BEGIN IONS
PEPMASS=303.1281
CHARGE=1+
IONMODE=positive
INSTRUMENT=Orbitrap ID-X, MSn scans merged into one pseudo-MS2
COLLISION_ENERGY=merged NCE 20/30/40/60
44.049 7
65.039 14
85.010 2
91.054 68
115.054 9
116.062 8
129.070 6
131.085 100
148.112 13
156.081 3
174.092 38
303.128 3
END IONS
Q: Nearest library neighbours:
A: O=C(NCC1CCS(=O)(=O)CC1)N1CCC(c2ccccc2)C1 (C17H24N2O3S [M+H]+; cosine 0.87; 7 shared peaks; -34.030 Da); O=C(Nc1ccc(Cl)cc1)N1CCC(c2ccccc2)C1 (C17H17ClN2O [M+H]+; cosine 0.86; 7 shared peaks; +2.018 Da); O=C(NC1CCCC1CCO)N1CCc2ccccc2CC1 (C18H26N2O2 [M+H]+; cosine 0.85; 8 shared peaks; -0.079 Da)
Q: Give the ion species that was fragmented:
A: [M+H]+
Q: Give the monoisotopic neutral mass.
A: 302.1201
Q: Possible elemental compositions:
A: C10H22O10 (-1.6 ppm), C15H18N4OS (+2.3 ppm), C13H23N2O2PS (-3.2 ppm), C14H20ClFN2O2 (+3.6 ppm); 19 CHNOPSFCl formulas within 5 ppm
Q: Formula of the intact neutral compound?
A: C15H18N4OS
Q: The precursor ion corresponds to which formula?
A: C15H19N4OS+
Q: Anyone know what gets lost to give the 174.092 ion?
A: C4H7N3S
Q: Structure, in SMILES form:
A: CC(NC(=O)N1Cc2ccccc2CC1C)c1csnn1
